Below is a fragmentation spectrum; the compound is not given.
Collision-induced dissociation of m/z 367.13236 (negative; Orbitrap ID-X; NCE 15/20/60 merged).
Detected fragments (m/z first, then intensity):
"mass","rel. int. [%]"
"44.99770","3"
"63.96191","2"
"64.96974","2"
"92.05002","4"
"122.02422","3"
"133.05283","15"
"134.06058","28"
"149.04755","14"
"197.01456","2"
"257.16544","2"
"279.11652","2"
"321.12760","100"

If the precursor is [M+HCOO]-, then M = 367.13236 - 44.9982 = 322.1342 Da.
Accurate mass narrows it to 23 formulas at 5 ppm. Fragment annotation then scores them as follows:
C16H22N2O3S -3.0 ppm, 100%
C14H16F2N6O -3.8 ppm, 95%
C24H18O -5.0 ppm, 59%
C16H22N2O3S accounts for m/z 64.96974 as HO2S-, something the runner-up C14H16F2N6O cannot do.
Looks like C16H22N2O3S is the answer: fragments fit, -3.0 ppm, RDBE 7.
Assigned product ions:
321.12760 C16H21N2O3S-, loss of formic acid from the adduct (CH2O2)
134.06058 C8H8NO-, loss of C9H15NO4S
133.05283 C8H7NO-, loss of C9H16NO4S
92.05002 C6H6N-, loss of C11H17NO5S
Rough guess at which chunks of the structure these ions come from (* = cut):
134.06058 *c1ccc(NC(C)=O)cc1
133.05283 *c1ccc(NC(C)=O)cc1
92.05002 *Nc1ccc(*)cc1
Compound: O=S(=O)(NCC1CC2CCC1C2)c1ccc(NC(C)=O)cc1; Formula: C16H22N2O3S
